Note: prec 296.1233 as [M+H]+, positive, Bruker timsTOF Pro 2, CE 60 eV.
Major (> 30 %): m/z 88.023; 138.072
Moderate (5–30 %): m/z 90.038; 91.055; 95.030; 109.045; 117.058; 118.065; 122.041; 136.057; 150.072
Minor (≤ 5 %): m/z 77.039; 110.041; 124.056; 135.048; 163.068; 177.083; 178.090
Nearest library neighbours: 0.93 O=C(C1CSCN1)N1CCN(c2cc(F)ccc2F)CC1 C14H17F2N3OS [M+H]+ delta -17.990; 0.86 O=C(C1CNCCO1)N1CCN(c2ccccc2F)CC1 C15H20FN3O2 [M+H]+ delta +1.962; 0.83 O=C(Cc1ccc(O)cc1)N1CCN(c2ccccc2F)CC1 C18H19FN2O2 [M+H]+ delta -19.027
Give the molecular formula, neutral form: C14H18FN3OS
Compound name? 1-(2-fluorophenyl)-4-[(4S)-1,3-thiazolidine-4-carbonyl]piperazine
Please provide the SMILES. O=C(C1CSCN1)N1CCN(c2ccccc2F)CC1
